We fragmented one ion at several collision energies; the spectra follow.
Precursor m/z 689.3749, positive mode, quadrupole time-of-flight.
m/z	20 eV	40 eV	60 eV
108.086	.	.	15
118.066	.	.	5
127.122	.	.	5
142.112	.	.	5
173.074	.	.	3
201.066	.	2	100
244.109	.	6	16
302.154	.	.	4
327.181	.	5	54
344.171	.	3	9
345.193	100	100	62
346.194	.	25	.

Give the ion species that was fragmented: [2M+H]+
Fragment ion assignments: 345.193 C18H25N4O3+
What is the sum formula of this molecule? C18H24N4O3
Output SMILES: Cc1c[nH]c(=O)n1-c1cccc(C(=O)N2CCN(CC(C)O)CC2)c1
